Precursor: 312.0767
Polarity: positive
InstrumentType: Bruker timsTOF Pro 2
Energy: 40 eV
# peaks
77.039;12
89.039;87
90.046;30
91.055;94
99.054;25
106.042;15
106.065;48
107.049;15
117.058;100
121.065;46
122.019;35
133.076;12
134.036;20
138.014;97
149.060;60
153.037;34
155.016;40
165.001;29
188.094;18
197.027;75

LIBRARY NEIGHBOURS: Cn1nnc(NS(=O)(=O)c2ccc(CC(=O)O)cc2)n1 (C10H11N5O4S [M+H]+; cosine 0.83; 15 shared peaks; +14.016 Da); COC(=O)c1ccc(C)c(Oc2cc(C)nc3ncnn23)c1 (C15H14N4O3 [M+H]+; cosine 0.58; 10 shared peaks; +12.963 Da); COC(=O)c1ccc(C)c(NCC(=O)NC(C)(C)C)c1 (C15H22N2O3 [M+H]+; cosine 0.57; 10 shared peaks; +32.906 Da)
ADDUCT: [M+H]+
NEUTRAL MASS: 311.0688
CANDIDATE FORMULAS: C11H13N5O4S (+1.9 ppm), C9H15FN3O6P (+3.8 ppm), C15H5N9 (+8.5 ppm); 61 CHNOPSFCl formulas within 10 ppm
FORMULA: C11H13N5O4S
PRECURSOR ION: C11H14N5O4S+
NAME: methyl 2-{4-[(2-methyl-2H-1,2,3,4-tetrazol-5-yl)sulfamoyl]phenyl}acetate
SMILES: COC(=O)Cc1ccc(S(=O)(=O)Nc2nnn(C)n2)cc1
